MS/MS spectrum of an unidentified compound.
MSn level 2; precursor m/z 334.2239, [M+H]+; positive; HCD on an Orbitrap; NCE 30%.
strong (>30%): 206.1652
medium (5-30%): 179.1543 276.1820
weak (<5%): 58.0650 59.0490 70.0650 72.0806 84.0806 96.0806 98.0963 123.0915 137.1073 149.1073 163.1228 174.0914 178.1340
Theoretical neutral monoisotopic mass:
333.2165
Elemental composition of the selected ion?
C17H28N5O2+
Peak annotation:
276.1820 C14H22N5O+; 206.1652 C12H20N3+; 179.1543 C11H19N2+; 96.0806 C6H10N+
Q: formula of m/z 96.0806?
C6H10N+
What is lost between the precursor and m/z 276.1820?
C3H6O
MolecularFormula:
C17H27N5O2
What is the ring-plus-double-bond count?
7
Which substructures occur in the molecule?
methoxy; tertiary amine; nitrile
Compound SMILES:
N1(C2CCC(C#N)C2)CCCN(Cc2nc(C(C)OC)no2)CC1
